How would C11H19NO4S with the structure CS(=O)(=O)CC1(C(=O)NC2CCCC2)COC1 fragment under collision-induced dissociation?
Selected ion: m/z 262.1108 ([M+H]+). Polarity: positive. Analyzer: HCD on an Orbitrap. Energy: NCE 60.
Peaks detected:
```
41.038(246)
53.038(206)
62.990(375)
69.069(1000)
71.049(355)
85.028(145)
98.096(117)
133.031(110)
```
